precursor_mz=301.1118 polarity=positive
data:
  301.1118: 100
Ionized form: [M+H]+
Neutral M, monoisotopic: 300.1045
Neutral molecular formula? C15H16N4OS
Which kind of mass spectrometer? Orbitrap ID-X
CE: 20% (normalized)
